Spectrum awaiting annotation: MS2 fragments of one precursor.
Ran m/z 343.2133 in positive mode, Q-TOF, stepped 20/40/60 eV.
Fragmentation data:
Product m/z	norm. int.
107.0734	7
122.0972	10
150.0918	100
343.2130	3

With [M+H]+ as the ion type, we get M = 343.2133 - 1.0073 = 342.2060.
Taking C19H26N4O2 from the 34 candidates at 10 ppm (+1.3 ppm error, RDBE 9).
Candidate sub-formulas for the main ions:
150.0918 C9H12NO+, loss of C10H15N3O
122.0972 C8H12N+, loss of C11H15N3O2
107.0734 C7H9N+, loss of C12H18N3O2
Matched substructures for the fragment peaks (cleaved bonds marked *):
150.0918 *Cc1c(C)cc(OC)nc1C
122.0972 *CN1CC2CCCC2(*)C1
Structure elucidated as COc1cc(C)c(CN2CC3CCCC3(c3nnc(C)o3)C2)c(C)n1; its formula is C19H26N4O2.
